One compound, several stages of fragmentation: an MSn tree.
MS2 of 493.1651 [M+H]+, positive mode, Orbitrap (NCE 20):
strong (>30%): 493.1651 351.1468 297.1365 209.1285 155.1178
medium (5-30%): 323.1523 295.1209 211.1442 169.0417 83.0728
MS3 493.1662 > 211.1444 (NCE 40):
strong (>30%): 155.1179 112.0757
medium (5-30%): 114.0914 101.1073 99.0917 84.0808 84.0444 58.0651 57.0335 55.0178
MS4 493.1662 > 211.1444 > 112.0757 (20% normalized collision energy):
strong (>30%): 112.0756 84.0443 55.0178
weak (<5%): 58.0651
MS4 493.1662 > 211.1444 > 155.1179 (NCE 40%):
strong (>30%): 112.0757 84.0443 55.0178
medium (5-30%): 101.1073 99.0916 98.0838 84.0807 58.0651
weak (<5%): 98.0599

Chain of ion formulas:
C25H31Cl2N2O4+ -(C14H12Cl2O2)-> C11H19N2O2+ -(C5H9NO)-> C6H10NO+
C25H31Cl2N2O4+ -(C14H12Cl2O2)-> C11H19N2O2+ -(C3H4O)-> C8H15N2O+
Formula	C25H30Cl2N2O4
Smiles	Cc1cc(Cl)ccc1OC(C)C(=O)N1CCCN(C(=O)C(C)Oc2ccc(Cl)cc2C)CC1
